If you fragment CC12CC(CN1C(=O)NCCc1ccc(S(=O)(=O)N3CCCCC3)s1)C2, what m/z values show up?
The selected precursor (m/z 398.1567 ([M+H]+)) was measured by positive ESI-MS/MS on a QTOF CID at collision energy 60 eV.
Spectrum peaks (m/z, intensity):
# Intense (>30%)
79.0542	81.0698	84.0807
# Moderate (5-30%)
77.0386	97.0108	98.0966	111.0265	124.0218	126.0370	194.1002	215.9793
# Faint (<5%)
80.0496	82.0653	93.0576	96.0808	109.0112
Collision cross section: 189.5
